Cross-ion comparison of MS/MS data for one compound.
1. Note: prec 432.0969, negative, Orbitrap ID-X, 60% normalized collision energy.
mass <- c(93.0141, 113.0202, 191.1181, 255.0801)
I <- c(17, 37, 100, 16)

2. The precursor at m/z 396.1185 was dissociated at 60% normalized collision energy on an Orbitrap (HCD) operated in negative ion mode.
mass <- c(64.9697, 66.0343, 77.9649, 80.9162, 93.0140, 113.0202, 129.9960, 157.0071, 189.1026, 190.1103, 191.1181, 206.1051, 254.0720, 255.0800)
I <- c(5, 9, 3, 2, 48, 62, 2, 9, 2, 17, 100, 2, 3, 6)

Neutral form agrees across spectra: 397.1275 from 432.0969 as [M+Cl]-; 397.1258 from 396.1185 as [M-H]-.
Formula	C18H21F2N3O3S
Fragments	from the [M+Cl]- precursor, 191.1181 C11H15N2O-, 93.0141 C6H2F-
Smiles	CC(C)CN1CCn2cc(S(=O)(=O)NCc3ccc(F)cc3F)cc2C1=O
